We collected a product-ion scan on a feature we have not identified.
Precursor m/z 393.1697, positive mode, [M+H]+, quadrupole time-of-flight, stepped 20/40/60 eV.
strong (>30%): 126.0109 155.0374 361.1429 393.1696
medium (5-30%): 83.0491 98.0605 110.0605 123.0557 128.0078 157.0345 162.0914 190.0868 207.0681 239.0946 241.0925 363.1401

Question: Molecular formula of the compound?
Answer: C19H25ClN4O3
Question: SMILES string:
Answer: COC1(c2nc(C3CCOCC3)no2)CCN(Cc2ccncc2Cl)CC1
